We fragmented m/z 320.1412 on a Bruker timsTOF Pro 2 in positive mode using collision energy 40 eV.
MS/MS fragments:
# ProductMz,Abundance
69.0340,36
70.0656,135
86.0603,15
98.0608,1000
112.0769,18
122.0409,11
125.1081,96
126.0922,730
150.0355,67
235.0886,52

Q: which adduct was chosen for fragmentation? [M+H]+. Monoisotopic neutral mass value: 319.1332. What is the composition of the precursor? C16H19FN3O3+. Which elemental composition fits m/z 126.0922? C7H12NO+. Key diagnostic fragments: 70.0656 = pyrrolinium (proline/pyrrolidine immonium). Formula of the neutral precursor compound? C16H18FN3O3. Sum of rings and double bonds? 9. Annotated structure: N#Cc1ccc(OCC(=O)NCCCN2CCCC2=O)cc1F.
